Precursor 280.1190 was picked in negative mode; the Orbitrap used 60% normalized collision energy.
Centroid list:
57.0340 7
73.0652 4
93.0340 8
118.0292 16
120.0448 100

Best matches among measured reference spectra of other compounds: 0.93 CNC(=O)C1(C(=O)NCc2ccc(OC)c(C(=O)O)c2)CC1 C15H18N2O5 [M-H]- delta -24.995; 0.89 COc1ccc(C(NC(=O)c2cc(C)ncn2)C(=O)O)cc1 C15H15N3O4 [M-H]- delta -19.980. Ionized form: [M-H]-. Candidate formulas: C14H19NO5 (-0.2 ppm), C9H20ClN5O3 (+2.9 ppm), C8H20N5O4P (+3.5 ppm), C7H16F5N5O (-4.4 ppm), C15H15N5O (-4.9 ppm); 10 CHNOPSFCl formulas within 5 ppm. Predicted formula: C14H19NO5. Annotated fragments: 120.0448 C7H6NO-; 118.0292 C7H4NO-; 93.0340 C6H5O-; 73.0652 C4H9O-; 57.0340 C3H5O-. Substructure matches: carboxylic acid; methoxy; carbamate; benzene ring. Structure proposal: COc1ccccc1C(NC(=O)OC(C)(C)C)C(=O)O.
